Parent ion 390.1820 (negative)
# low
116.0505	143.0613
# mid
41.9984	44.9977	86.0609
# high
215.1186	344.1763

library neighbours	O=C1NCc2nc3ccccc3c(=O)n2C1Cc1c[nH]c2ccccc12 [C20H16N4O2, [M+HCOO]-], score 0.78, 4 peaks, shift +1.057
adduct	[M+HCOO]-
formula	C22H23N3O
precursor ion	C23H24N3O3-
fragments	344.1763 C22H22N3O-, 215.1186 C13H15N2O-, 86.0609 C4H8NO-
smiles	CCCC(=O)N(Cc1cccc2[nH]ccc12)Cc1cccc2[nH]ccc12
name	N,N-bis(1H-indol-4-ylmethyl)butanamide
instrument	Orbitrap ID-X, MSn scans merged into one pseudo-MS2
collision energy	NCE 15/20/40/60 merged
